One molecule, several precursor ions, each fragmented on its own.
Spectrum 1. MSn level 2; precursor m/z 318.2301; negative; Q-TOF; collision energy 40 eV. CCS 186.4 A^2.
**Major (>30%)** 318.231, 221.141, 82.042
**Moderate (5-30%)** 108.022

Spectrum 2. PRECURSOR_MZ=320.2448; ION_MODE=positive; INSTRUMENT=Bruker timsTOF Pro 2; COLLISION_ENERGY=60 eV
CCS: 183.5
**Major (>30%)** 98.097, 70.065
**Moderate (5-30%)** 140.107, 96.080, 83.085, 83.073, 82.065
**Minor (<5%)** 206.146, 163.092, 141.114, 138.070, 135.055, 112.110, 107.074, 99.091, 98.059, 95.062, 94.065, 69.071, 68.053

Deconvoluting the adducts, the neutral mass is 319.2374 from 318.2301 as [M-H]-; 319.2375 from 320.2448 as [M+H]+.
1. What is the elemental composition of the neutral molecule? C17H29N5O
2. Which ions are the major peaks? from the [M-H]- precursor, 221.141 C11H17N4O-; 108.022 C4H2N3O-; 82.042 C3H4N3-
3. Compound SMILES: CC1CC(C(=O)Nc2ccn(C3CCN(C)CC3)n2)CCN1C
